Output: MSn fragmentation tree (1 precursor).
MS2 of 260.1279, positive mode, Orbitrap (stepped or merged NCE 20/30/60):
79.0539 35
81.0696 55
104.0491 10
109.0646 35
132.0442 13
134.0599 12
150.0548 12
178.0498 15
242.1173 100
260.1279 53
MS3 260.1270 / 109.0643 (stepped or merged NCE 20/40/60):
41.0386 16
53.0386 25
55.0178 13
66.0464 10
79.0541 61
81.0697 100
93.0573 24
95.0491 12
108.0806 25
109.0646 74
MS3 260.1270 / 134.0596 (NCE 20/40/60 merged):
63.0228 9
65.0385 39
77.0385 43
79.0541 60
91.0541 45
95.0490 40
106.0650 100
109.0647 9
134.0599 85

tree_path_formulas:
C15H18NO3+, minus C8H9NO2 gives C7H9O+
C15H18NO3+, minus C7H10O2 gives C8H8NO+
ADDUCT	[M+H]+
FORMULA	C15H17NO3
SMILES	Cc1ccc(NC(=O)C2C3CCCC32)cc1C(=O)O
